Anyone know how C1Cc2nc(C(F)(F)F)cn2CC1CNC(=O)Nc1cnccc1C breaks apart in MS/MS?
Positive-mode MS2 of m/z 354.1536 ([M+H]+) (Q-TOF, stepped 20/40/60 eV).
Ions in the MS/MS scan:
354.1545	71	C16H19F3N5O+
334.1475	85	C16H18F2N5O+
314.1406	12	C16H17FN5O+
294.1348	21	C16H16N5O+
246.0847	22	C10H11F3N3O+
226.0789	22	C10H10F2N3O+
203.0834	5
183.0733	12	C9H9F2N2+
163.0673	14
135.0562	100	C7H7N2O+
109.0769	23
107.0612	15
92.0502	5
